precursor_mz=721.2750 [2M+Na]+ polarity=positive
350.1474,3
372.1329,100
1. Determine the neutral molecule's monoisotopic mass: 349.1426
2. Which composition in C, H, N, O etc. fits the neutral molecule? C20H19N3O3
3. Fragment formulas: 372.1329 C20H19N3NaO3+
4. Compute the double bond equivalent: 13
5. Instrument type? Bruker timsTOF Pro 2
6. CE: 40 eV
7. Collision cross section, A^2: 256.8
